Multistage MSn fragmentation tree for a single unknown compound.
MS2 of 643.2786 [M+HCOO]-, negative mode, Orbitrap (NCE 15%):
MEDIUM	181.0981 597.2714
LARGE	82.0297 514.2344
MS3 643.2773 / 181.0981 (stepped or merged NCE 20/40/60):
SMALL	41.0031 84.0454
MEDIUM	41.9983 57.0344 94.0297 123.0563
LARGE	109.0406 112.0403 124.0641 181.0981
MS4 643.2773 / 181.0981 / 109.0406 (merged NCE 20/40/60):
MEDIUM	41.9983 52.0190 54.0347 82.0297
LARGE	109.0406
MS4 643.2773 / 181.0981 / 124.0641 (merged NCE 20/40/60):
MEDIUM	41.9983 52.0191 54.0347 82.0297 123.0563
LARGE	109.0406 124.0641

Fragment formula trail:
C32H40FN4O9-, minus C23H27FN2O7 gives C9H13N2O2-, minus C4H8O gives C5H5N2O-
C32H40FN4O9-, minus C23H27FN2O7 gives C9H13N2O2-, minus C3H5O gives C6H8N2O-
Elemental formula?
C31H39FN4O7
To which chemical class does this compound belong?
Organic acids and derivatives > Carboxylic acids and derivatives > Carboxylic acid derivatives
Title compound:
Rupintrivir
Structure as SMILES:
CCOC(=O)C=CC(CC1CCNC1=O)NC(=O)C(CC(=O)C(NC(=O)c1cc(C)on1)C(C)C)Cc1ccc(F)cc1
